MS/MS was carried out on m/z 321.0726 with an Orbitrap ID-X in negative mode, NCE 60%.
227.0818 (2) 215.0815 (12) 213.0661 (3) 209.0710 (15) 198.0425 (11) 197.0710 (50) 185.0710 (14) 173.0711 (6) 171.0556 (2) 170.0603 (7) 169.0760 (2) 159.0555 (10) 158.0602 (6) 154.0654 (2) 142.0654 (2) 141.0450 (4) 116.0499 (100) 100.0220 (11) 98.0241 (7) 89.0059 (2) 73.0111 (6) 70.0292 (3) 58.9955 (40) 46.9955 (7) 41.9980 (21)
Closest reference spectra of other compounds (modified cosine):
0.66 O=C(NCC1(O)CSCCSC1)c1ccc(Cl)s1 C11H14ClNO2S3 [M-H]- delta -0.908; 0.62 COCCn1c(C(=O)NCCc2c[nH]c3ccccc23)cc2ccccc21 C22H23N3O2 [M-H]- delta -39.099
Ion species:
[M-H]-
Monoisotopic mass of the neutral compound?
322.0810
Possible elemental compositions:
C16H19O3PS (+1.9 ppm), C10H11ClN10O (-2.2 ppm), C15H18N2O2S2 (-3.4 ppm); 40 CHNOPSFCl formulas within 5 ppm
Elemental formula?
C15H18N2O2S2
Parent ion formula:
C15H17N2O2S2-
Which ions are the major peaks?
197.0710 C12H9N2O-, 116.0499 C8H6N-, 58.9955 C2H3S-
Output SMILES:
O=C(NCC1(O)CSCCSC1)c1cc2ccccc2[nH]1
